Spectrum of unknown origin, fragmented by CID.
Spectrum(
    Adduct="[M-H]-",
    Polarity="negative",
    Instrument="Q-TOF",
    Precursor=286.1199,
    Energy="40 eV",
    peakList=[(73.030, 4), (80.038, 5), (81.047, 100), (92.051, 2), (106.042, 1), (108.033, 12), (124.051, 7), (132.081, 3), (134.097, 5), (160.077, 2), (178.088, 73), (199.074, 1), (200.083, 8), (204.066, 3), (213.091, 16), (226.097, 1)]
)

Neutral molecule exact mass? 287.1270. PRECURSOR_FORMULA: C15H16N3O3-. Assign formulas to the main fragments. 178.088 C10H12NO2-, 108.033 C5H4N2O-, 81.047 C4H5N2-. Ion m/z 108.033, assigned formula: C5H4N2O-. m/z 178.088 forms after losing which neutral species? C5H4N2O. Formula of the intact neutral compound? C15H17N3O3. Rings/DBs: 9. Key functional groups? carboxylic acid; amide; benzene ring; imidazole. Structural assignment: Cc1nc(C(=O)Nc2ccc(CC(C)C(=O)O)cc2)c[nH]1.
